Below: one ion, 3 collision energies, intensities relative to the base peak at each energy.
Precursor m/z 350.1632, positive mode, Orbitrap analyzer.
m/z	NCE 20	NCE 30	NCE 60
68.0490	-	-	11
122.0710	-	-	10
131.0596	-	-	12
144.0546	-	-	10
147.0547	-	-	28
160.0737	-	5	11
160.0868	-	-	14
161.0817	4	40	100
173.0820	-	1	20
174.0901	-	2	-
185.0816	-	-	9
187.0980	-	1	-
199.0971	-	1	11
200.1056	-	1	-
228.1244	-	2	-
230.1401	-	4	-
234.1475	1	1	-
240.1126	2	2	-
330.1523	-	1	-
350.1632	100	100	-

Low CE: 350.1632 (C16H24N5O2S+) most intense. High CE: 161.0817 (C8H9N4+) most intense.
1. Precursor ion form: [M+H]+
2. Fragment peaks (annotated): 199.0971 C11H11N4+; 173.0820 C9H9N4+; 161.0817 C8H9N4+; 160.0737 C8H8N4+; 131.0596 C8H7N2+; 122.0710 C6H8N3+; 68.0490 C4H6N+
3. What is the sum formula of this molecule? C16H23N5O2S
4. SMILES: CCCCS(=O)(=O)N1CCN(c2ccc(-n3cccc3)nn2)CC1
